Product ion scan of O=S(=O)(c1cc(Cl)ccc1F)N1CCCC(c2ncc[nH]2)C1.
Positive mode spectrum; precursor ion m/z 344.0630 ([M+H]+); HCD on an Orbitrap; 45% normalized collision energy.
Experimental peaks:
mid-size peaks (5–30 %) | 234.0695 / 150.1023 [C8H12N3+] / 121.0759 [C7H9N2+] / 83.0728 [C5H9N+] / 82.0524 [C4H6N2+] / 69.0446 [C3H5N2+]
big peaks (> 30 %) | 344.0623 [C14H16ClFN3O2S+] / 95.0602 [C5H7N2+]
